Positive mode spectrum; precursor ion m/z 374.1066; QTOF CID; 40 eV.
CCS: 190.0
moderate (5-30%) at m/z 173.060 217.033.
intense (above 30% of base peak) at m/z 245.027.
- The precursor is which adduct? [M+H]+
- Formula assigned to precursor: C19H20NO5S+
- Give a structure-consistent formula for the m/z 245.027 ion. C13H9O3S+
- Deduce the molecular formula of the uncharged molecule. C19H19NO5S
- Degrees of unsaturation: 11
- Substructures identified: carboxylic acid, amide, benzene ring, piperidine, thiophene
- Tentative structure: c1c(-c2ccc(C(=O)N3CCCC(C(=O)O)C3)s2)ccc2c1OCCO2
